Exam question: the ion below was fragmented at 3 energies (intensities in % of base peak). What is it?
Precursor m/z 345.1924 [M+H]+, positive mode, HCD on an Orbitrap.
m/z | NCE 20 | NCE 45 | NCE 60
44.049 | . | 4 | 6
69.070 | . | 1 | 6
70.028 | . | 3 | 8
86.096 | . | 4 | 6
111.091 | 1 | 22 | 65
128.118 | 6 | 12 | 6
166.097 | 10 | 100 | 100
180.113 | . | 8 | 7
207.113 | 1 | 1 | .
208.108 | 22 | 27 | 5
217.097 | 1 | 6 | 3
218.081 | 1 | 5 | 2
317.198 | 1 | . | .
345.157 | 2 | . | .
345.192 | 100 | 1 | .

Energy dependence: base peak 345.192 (C18H25N4O3+) at low CE -> 166.097 (C8H12N3O+) at high CE.
Q: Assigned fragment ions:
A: 208.108 C10H14N3O2+; 166.097 C8H12N3O+; 128.118 C6H14N3+; 111.091 C6H11N2+
Q: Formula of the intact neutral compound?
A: C18H24N4O3
Q: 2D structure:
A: CCOc1ccc(NC(=O)C2CC(=O)NC(N3CCCCC3)=N2)cc1
Q: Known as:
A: N-(4-ethoxyphenyl)-6-oxo-2-(1-piperidinyl)-3,4,5,6-tetrahydro-4-pyrimidinecarboxamide
